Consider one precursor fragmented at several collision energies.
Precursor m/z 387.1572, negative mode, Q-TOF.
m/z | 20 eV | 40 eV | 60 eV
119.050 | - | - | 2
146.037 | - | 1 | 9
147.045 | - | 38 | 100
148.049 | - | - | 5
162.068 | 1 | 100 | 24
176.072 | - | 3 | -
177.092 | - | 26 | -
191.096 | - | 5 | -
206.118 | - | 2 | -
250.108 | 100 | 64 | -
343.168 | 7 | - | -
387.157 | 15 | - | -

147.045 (C9H7O2-) becomes the base peak at high energy, while 250.108 (C13H16NO4-) holds that role at low energy.
Adduct	[M-H]-
Fragments	250.108 C13H16NO4-, 177.092 C11H13O2-, 162.068 C10H10O2-, 147.045 C9H7O2-
Formula	C20H24N2O6
Smiles	COc1cc2c(cc1OC)C(CC(=O)O)N(C(=O)Cc1c(C)noc1C)CC2
